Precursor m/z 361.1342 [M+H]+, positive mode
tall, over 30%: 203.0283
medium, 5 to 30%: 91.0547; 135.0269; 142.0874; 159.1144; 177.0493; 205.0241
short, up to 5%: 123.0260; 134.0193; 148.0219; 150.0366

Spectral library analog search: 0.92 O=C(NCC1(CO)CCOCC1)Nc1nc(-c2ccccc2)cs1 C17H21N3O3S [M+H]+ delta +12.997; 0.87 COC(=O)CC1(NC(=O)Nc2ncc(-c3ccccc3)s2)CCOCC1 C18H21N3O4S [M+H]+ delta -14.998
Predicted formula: C17H20N4O3S
Note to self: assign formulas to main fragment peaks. 203.0283 C10H7N2OS+; 177.0493 C9H9N2S+; 159.1144 C7H15N2O2+
Give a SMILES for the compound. COC(=O)N1CCC(NC(=O)Nc2nc(-c3ccccc3)cs2)CC1
Identify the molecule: methyl 4-{[(4-phenyl-1,3-thiazol-2-yl)carbamoyl]amino}piperidine-1-carboxylate
Which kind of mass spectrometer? Bruker timsTOF Pro 2
CE: stepped 20/40/60 eV
Collision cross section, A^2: 188.6
